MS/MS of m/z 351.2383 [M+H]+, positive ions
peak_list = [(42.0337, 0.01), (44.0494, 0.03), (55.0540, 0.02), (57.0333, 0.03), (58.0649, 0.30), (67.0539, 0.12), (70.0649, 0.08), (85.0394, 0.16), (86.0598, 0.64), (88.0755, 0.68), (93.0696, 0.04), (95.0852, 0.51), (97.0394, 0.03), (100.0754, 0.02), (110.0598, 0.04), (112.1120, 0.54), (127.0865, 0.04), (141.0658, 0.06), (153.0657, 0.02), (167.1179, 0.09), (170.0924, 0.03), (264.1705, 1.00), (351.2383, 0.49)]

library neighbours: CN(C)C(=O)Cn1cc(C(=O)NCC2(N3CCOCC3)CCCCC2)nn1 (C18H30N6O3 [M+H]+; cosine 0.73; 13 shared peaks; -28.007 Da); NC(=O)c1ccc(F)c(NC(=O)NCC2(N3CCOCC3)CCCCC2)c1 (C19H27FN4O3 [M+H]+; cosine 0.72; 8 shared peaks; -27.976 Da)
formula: C18H30N4O3
fragments: 264.1705 C14H22N3O2+; 88.0755 C4H10NO+; 86.0598 C4H8NO+
neutral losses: C4H9NO (morpholine) to 264.1705
groups: tertiary amine, urea, morpholine
smiles: CCc1onc(C)c1NC(=O)NCC1(N2CCOCC2)CCCCC1
instrument: Orbitrap ID-X
collision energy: NCE 20/30/60 merged
